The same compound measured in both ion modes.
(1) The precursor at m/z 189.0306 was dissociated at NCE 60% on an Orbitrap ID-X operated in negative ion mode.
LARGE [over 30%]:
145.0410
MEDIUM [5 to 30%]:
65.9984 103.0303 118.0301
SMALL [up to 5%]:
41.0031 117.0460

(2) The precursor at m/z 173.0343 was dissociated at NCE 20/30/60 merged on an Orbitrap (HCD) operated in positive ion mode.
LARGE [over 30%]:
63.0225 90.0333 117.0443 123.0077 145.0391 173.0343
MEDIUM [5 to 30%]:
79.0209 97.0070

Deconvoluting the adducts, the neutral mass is 190.0379 from 189.0306 as [M-H]-, 190.0376 from 173.0343 as [M+H-H2O]+.
Suggest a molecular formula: C9H6N2O3
Which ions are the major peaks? from the [M-H]- precursor, 145.0410 C8H5N2O-, 117.0460 C7H5N2-
Putative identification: 4-HYDROXY-1,6-NAPHTHYRIDINE-3-CARBOXYLIC ACID
SMILES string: c1cc2[nH]cc(C(=O)O)c(=O)c2cn1
